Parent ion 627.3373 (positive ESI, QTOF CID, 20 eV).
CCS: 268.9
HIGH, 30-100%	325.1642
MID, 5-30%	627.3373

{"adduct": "[2M+Na]+", "neutral_mass": "302.1743", "formula": "C16H22N4O2"}
